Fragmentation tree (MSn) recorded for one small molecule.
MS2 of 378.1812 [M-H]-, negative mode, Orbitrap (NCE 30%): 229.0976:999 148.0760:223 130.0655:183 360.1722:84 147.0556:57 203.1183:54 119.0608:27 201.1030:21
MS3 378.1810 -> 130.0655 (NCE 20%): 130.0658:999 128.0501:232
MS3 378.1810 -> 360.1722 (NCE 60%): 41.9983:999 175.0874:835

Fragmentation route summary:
C22H24N3O3- -(C13H16N2O3)-> C9H8N-
C22H24N3O3- -(H2O)-> C22H22N3O2-
Assigned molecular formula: C22H25N3O3. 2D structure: O=C(NCc1cccc(NC(=O)C2CCC2)c1)NC1c2ccccc2CC1O.
